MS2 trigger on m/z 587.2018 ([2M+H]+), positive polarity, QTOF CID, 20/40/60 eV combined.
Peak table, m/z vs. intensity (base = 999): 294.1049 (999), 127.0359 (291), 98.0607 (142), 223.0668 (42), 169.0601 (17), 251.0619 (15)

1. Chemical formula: C14H13F2N3O2
2. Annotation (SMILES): CN1CC(c2nc(Cc3ccc(F)cc3F)no2)CC1=O
